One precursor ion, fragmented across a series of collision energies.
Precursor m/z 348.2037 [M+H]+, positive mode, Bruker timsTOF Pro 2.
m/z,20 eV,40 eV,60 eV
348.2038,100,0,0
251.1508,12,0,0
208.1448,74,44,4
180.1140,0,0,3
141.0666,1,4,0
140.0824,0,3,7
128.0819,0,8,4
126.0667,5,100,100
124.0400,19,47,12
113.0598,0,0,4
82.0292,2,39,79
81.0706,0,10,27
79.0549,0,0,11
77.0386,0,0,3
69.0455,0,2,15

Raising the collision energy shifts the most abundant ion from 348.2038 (C17H26N5O3+) to 126.0667 (C5H8N3O+).
FRAGMENTS	251.1508 C12H19N4O2+; 208.1448 C11H18N3O+; 126.0667 C5H8N3O+; 124.0400 C6H6NO2+; 82.0292 C4H4NO+; 81.0706 C6H9+; 79.0549 C6H7+
FORMULA	C17H25N5O3
SMILES	n1oc(C)c(C(=O)NC2CCCCC2Cc2nn(C)c(=O)n2C)c1C
